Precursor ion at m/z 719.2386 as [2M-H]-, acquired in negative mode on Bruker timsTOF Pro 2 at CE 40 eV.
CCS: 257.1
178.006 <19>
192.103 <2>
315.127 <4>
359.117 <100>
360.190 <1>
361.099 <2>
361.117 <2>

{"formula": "C19H21ClN2O3", "rdbe": "10", "smiles": "OC(=O)C1CC2CCCCC2N1Cc1ncc(-c2cccc(Cl)c2)o1", "name": "1-{[5-(3-chlorophenyl)-1,3-oxazol-2-yl]methyl}-octahydro-1H-indole-2-carboxylic acid"}
